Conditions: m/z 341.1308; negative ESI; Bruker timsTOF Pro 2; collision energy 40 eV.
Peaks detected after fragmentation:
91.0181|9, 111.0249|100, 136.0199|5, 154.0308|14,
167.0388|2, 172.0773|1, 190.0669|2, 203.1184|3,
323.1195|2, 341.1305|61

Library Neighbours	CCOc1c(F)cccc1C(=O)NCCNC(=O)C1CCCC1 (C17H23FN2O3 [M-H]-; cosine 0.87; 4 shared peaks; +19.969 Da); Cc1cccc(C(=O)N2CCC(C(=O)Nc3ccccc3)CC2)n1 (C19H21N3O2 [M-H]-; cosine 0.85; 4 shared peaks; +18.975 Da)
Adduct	[M-H]-
Candidate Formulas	C19H19FN2O3 (+0.3 ppm), C17H21F3N2S (+0.9 ppm), C12H19FN8OS (-1.7 ppm), C17H24FO4P (-4.5 ppm), C13H24ClFN2O5 (+6.7 ppm); 64 CHNOPSFCl formulas within 10 ppm
Formula	C19H19FN2O3
Precursor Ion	C19H18FN2O3-
Rdbe	11
Groups	amide, lactam, phenol, benzene ring, aryl fluoride
Smiles	c1ccccc1CN1CC(CNC(=O)c2ccc(F)cc2O)CC1=O
